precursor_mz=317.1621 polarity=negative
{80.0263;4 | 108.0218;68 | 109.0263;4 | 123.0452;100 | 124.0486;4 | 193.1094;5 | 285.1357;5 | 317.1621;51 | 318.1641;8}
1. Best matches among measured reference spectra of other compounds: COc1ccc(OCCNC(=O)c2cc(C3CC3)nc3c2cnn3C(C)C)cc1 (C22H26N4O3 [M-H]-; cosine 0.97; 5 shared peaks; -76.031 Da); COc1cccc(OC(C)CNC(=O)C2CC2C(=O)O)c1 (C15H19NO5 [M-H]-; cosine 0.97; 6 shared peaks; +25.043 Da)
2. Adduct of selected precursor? [M-H]-
3. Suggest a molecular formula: C16H22N4O3
4. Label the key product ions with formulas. 285.1357 C15H17N4O2-, 123.0452 C7H7O2-, 108.0218 C4H2N3O-
5. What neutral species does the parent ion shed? CH4O (methanol) to 285.1357
6. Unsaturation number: 8
7. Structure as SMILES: O(CCN1CC(OC)C(c2c[nH]nn2)C1)c1cccc(OC)c1
8. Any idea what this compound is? 4-[(3S,4S)-4-methoxy-1-[2-(3-methoxyphenoxy)ethyl]pyrrolidin-3-yl]-1H-1,2,3-triazole
9. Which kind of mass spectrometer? Bruker timsTOF Pro 2
10. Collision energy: 20/40/60 eV combined
11. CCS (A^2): 175.3
